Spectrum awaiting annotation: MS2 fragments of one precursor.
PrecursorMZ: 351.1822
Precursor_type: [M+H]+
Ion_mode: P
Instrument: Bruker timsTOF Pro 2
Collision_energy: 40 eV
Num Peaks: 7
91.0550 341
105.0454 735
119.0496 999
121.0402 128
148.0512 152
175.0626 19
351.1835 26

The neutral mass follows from [M+H]+ as 351.1822 - 1.0073 = 350.1749 Da.
Elemental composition C20H22N4O2 (+1.8 ppm, RDBE 12), picked from 48 formulas within 10 ppm.
Working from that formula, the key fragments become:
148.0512 C7H6N3O+, loss of C13H17NO
119.0496 C8H7O+, loss of C12H16N4O
91.0550 C7H7+, loss of C13H16N4O2
Output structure Cc1ccccc1C(=O)NC(CC(C)C)c1nc(-c2ccncc2)no1, formula C20H22N4O2.
Alternative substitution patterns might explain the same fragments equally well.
